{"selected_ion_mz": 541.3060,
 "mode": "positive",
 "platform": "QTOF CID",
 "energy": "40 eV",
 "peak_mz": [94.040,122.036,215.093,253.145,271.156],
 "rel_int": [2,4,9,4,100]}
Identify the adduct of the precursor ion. [2M+H]+. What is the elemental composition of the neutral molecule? C15H18N4O. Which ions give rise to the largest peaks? 271.156 C15H19N4O+; 215.093 C11H11N4O+; 122.036 C5H4N3O+. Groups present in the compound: amide; benzene ring. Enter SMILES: CC(C)(C)c1ccc(NC(=O)c2nccnc2N)cc1.
